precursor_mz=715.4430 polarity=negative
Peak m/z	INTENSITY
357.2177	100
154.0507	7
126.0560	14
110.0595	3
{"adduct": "[2M-H]-", "neutral_mass": "358.2256", "formula": "C21H30N2O3", "precursor_ion": "C42H59N4O6-", "fragments": "357.2177 C21H29N2O3-, 154.0507 C7H8NO3-, 126.0560 C6H8NO2-", "rdbe": "8", "groups": "carboxylic acid, amide, tertiary amine, benzene ring, piperidine, pyrrolidine", "smiles": "c1cc(C)ccc1CCC1CCN(C(=O)CN2CCCC2C(=O)O)CC1", "instrument": "Bruker timsTOF Pro 2", "collision_energy": "stepped 20/40/60 eV", "ccs": "270.9"}
